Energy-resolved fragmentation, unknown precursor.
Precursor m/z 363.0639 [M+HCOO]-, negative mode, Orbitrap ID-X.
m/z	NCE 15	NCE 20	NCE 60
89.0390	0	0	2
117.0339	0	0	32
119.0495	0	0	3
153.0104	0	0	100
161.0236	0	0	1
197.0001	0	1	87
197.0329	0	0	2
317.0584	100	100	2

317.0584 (C17H14ClO4-) dominates at low energy and 153.0104 (C8H6ClO-) at high energy.
Propose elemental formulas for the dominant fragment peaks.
317.0584 C17H14ClO4-, 197.0001 C9H6ClO3-, 153.0104 C8H6ClO-, 117.0339 C8H5O-
Q: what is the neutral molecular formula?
C17H15ClO4
Give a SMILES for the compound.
O=C(C=Cc1ccc(Cl)c(O)c1)OCCc1cccc(O)c1
